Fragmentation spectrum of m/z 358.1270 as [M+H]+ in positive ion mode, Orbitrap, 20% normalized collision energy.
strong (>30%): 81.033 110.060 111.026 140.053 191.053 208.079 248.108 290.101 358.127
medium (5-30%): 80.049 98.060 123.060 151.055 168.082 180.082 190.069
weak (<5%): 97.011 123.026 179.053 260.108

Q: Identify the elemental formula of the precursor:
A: C20H21FNO2S+
Q: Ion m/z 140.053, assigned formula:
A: C7H10NS+
Q: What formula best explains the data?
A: C20H20FNO2S
Q: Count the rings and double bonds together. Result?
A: 11
Q: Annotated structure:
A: O=C(CCc1ccccc1F)N(CCc1cccs1)Cc1ccoc1
